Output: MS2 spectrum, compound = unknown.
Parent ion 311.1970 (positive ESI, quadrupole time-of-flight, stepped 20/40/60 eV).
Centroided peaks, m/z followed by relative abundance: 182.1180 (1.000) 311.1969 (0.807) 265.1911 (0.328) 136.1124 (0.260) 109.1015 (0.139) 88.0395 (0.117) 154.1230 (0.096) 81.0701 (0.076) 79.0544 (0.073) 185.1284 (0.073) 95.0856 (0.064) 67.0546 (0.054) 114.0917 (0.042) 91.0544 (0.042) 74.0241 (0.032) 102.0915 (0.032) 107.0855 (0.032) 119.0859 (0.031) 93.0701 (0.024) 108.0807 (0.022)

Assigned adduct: [M+H]+. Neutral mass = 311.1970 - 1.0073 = 310.1897 Da.
The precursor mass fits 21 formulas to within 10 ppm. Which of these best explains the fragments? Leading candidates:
C9H26N8O2S -0.7 ppm, 68%
C16H26N2O4 +1.5 ppm, 100%
C9H23FN8O3 +6.5 ppm, 81%
C14H23FN6O -6.5 ppm, 52%
C16H26N2O4 explains the most fragment signal, so it is taken as the formula (+1.5 ppm, 5 rings plus double bonds).
Identify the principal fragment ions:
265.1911 C15H25N2O2+, loss of formic acid (or H2O + CO) (CH2O2)
182.1180 C10H16NO2+, loss of C6H11NO2
136.1124 C9H14N+, loss of C7H13NO4
109.1015 C8H13+, loss of C8H14N2O4
88.0395 C3H6NO2+, loss of C13H21NO2
Here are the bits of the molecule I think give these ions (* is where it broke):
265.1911 *C1CC2CCCCC2N1CC(=O)N1CCOC(C)C1
182.1180 *CN1C(C(=O)O)CC2CCCCC21
136.1124 *CN1C(*)CC2CCCCC21
We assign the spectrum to 1-[2-(2-methylmorpholin-4-yl)-2-oxoethyl]-octahydro-1H-indole-2-carboxylic acid, formula C16H26N2O4, SMILES C1C(C)OCCN1C(=O)CN1C(C(=O)O)CC2CCCCC21.
